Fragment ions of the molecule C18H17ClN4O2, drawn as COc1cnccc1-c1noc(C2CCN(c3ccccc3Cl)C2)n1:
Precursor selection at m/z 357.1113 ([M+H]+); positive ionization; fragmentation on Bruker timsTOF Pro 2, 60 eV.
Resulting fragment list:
120.0447 999
151.0505 788
121.0408 551
135.0557 521
204.0773 208 C10H10N3O2+
138.0109 201 C7H5ClN+
93.0449 199 C5H5N2+
111.0001 160 C6H4Cl+
135.0431 159
80.0499 140 C5H6N+
150.0664 131 C7H8N3O+
108.0448 131 C6H6NO+
107.0611 117 C6H7N2+
143.0732 85 C10H9N+
92.0374 85 C5H4N2+
95.0369 82
